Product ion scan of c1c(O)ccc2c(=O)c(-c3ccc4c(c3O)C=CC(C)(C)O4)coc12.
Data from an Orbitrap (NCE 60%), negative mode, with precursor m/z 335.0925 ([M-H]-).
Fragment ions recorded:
Tall [>30%]: m/z 91.0184 [C6H3O-], 93.0341 [C6H5O-], 107.0498 [C7H7O-], 135.0082, 183.0445, 199.0759, 291.1023 [C19H15O3-], 305.0451 [C18H9O5-], 319.0607 [C19H11O5-], 335.0922 [C20H15O5-]
Medium [5-30%]: m/z 109.0290 [C6H5O2-], 153.0188, 161.0237 [C9H5O3-], 182.0367, 213.0551, 227.0344, 231.0808, 261.0550 [C17H9O3-], 275.0709 [C18H11O3-], 307.0972 [C19H15O4-]
